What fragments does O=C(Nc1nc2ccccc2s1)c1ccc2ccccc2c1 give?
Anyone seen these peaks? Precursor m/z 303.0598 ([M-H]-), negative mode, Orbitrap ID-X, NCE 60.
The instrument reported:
Big peaks (30-100%): 57.9751	148.0092
Mid-size peaks (5-30%): 41.9980	150.0012	303.0593
Small peaks (0-5%): 184.0220
